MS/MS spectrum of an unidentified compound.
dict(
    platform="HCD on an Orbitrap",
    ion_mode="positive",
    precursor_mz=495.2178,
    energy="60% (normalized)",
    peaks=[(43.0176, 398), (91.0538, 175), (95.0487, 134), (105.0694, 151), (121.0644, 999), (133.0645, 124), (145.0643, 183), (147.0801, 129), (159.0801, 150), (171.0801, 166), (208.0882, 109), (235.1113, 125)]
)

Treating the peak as [M+H]+ leaves a neutral of 495.2178 - 1.0073 = 494.2105 Da.
Elemental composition C26H32F2O7 (-2.2 ppm, RDBE 10), picked from 149 formulas within 5 ppm.
Peak-by-peak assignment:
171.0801 C12H11O+, loss of C14H22F2O6
159.0801 C11H11O+, loss of C15H22F2O6
147.0801 C10H11O+, loss of C16H22F2O6
145.0643 C10H9O+, loss of C16H24F2O6
121.0644 C8H9O+, loss of C18H24F2O6
105.0694 C8H9+, loss of C18H24F2O7
95.0487 C6H7O+, loss of C20H26F2O6
91.0538 C7H7+, loss of C19H26F2O7
43.0176 C2H3O+, loss of C24H30F2O6
Assigned: fluocinonide / C26H32F2O7 / CC(=O)OCC(=O)C12OC(C)(C)OC1CC1C3CC(F)C4=CC(=O)C=CC4(C)C3(F)C(O)CC12C
How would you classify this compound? Pregnane steroids
